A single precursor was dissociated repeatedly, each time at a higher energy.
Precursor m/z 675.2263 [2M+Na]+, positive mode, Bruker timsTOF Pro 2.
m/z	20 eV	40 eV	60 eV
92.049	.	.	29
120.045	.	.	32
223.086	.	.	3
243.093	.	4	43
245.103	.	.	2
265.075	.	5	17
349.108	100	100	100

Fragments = 243.093 C14H12FN2O+, 120.045 C7H6NO+, 92.049 C6H6N+
Formula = C17H15FN4O2
Smiles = Cc1cccc(C(=O)NC(c2noc(C)n2)c2ccccc2F)n1
